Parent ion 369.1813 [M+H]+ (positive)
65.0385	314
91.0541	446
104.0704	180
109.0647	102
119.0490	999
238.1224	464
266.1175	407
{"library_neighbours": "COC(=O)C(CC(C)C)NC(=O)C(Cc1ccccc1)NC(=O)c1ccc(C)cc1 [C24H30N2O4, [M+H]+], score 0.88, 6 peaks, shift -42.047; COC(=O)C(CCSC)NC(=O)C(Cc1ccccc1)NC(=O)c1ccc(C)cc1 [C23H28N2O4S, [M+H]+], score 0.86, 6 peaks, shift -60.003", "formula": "C21H24N2O4", "precursor_ion": "C21H25N2O4+", "fragments": "238.1224 C16H16NO+; 119.0490 C8H7O+; 91.0541 C7H7+", "rdbe": "11", "class": "Peptidomimetics / Hybrid peptides", "smiles": "COC(=O)CCNC(=O)C(Cc1ccccc1)NC(=O)c1ccc(C)cc1", "instrument": "Orbitrap ID-X, MSn scans merged into one pseudo-MS2", "collision_energy": "NCE 15/20/40/60 merged"}
